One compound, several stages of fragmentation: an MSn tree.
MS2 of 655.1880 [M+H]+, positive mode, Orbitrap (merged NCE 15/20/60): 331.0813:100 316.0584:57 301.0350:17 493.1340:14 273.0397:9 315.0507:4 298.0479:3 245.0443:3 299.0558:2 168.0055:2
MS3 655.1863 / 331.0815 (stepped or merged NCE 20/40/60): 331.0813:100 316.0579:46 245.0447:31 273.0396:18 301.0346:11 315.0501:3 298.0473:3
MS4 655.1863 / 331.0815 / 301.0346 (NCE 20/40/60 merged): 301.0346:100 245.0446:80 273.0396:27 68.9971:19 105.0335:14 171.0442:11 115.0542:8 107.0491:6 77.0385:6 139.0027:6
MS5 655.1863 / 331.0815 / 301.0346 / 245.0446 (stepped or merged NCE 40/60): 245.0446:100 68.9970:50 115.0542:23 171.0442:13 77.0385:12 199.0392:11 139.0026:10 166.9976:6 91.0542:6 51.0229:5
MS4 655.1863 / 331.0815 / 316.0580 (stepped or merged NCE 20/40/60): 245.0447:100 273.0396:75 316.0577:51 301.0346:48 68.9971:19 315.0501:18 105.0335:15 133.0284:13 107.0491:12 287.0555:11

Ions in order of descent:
C29H35O17+, minus C12H20O10 gives C17H15O7+, minus C2H6 gives C15H9O7+, minus C2O2 gives C13H9O5+
C29H35O17+, minus C12H20O10 gives C17H15O7+, minus CH3 gives C16H12O7+
Q: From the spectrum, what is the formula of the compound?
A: C29H34O17
Q: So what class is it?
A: Isoflavonoids / Isoflavonoid O-glycosides
Q: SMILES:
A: COc1cc2occ(-c3ccc(OC4OC(COC5OC(CO)C(O)C(O)C5O)C(O)C(O)C4O)c(O)c3)c(=O)c2c(OC)c1O
